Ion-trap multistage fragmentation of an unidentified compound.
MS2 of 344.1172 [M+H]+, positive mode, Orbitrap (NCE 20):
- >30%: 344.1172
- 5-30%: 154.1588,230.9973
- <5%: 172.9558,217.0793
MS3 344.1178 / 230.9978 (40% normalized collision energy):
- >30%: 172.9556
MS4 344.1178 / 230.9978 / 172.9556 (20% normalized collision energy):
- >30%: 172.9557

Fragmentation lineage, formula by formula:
C17H24Cl2NO2+, minus C7H15N gives C10H9Cl2O2+, minus C3H6O gives C7H3Cl2O+
formula: C17H23Cl2NO2
smiles: CC(CN1C(C)CCCC1C)OC(=O)c1ccc(Cl)cc1Cl
name: 1-(2,6-dimethylpiperidin-1-yl)propan-2-yl 2,4-dichlorobenzoate
